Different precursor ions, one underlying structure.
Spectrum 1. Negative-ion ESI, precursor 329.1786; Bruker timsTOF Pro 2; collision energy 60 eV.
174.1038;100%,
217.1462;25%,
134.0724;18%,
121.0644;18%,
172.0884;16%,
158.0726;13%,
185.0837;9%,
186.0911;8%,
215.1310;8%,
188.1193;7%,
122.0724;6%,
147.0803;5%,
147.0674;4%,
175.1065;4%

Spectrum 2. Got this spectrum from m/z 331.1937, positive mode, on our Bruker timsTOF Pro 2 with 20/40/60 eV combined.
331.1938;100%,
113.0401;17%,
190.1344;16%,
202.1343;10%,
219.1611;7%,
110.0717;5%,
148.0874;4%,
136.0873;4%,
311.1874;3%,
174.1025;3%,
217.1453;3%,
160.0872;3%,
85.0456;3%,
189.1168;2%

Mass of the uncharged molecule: 330.1859 from 329.1786 as [M-H]-, 330.1864 from 331.1937 as [M+H]+.
{"formula": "C18H23FN4O", "fragments": "from the [M-H]- precursor, 217.1462 C12H17N4-; 174.1038 C10H12N3-; 172.0884 C10H10N3-; 134.0724 C7H8N3-; 121.0644 C8H9O-", "smiles": "O=C(C(F)=C1CCC1)N1CC(c2nc(C3CC3)n[nH]2)C(C2CC2)C1"}
